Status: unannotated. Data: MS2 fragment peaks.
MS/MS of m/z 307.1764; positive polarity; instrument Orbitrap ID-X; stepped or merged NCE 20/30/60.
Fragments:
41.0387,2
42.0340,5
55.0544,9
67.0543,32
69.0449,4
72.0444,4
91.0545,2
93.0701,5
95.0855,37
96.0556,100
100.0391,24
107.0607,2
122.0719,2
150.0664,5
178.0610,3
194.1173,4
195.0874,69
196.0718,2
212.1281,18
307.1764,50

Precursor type [M+H]+; M(neutral) = 307.1764 - 1.0073 = 306.1691 Da.
Filtering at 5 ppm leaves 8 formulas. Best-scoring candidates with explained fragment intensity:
C15H22N4O3 -0.2 ppm, 100%
C10H23ClN8O +2.6 ppm, 89%
C9H23N8O2P +3.2 ppm, 76%
Evidence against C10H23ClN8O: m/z 100.0391 is matched only by C4H6NO2+ from C15H22N4O3.
Best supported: C15H22N4O3, mass error -0.2 ppm, RDBE 7.
Breaking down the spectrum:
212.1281 C11H18NO3+, loss of C4H5N3
195.0874 C8H11N4O2+, loss of C7H12O
150.0664 C7H8N3O+, loss of C8H15NO2
100.0391 C4H6NO2+, loss of C11H17N3O
96.0556 C4H6N3+, loss of C11H17NO3
95.0855 C7H11+, loss of C8H12N4O3
93.0701 C7H9+, loss of C8H14N4O3
67.0543 C5H7+, loss of C10H16N4O3
55.0544 C4H7+, loss of C11H16N4O3
Cleaved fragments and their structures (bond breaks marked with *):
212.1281 *C(=O)CC(*)C(=O)NC1CCC(CO)CC1
195.0874 *NC(=O)C1CC(=O)N(c2cn[nH]c2)C1
150.0664 *C1CC(=O)N(c2cn[nH]c2)C1
96.0556 *CN(*)c1cn[nH]c1
The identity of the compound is O=C(NC1CCC(CO)CC1)C1CC(=O)N(c2cn[nH]c2)C1, formula C15H22N4O3.
